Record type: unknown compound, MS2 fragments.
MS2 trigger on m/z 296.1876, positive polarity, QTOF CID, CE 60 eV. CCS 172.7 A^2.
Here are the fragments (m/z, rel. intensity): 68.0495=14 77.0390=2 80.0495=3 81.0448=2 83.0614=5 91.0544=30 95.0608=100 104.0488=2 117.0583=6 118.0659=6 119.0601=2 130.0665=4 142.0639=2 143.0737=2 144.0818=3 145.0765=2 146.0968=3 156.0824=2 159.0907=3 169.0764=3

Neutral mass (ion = [M+H]+): 296.1876 - 1.0073 = 295.1803 Da.
My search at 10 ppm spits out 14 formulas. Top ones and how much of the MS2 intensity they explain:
C14H22FN5O -1.7 ppm, 98%
C17H21N5 +2.1 ppm, 99%
C16H26ClN3 -4.1 ppm, 89%
C16H25NO4 +6.7 ppm, 36%
C14H25N5S -9.3 ppm, 97%
Chosen: C17H21N5. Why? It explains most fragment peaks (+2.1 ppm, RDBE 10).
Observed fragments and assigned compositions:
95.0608 C5H7N2+, loss of C12H15N3
91.0544 C7H7+, loss of C10H15N5
83.0614 C4H7N2+, loss of C13H15N3
80.0495 C5H6N+, loss of C12H16N4
Q: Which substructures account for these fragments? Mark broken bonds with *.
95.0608 *Cc1cn(C)cn1
91.0544 *c1ccccc1C
83.0614 *c1cn(C)cn1
These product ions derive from n1(-c2ccccc2C)ncc(NCc2cn(C)cn2)c1CC, molecular formula C17H21N5.
